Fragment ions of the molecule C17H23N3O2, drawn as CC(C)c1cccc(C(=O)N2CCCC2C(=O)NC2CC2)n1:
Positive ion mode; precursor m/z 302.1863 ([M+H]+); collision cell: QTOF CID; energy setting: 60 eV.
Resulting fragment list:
| m/z | rel. int. | ion |
|---|---|---|
| 77.0396 | 43 |  |
| 79.0552 | 6 |  |
| 80.0521 | 7 |  |
| 91.0552 | 53 | C7H7+ |
| 92.0503 | 11 | C6H6N+ |
| 93.0708 | 100 |  |
| 94.0657 | 3 | C6H8N+ |
| 103.0551 | 15 | C8H7+ |
| 105.0581 | 8 | C7H7N+ |
| 118.0660 | 7 | C8H8N+ |
| 119.0729 | 4 | C8H9N+ |
| 120.0815 | 85 | C8H10N+ |
| 138.0924 | 2 | C8H12NO+ |
CCS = 172.6
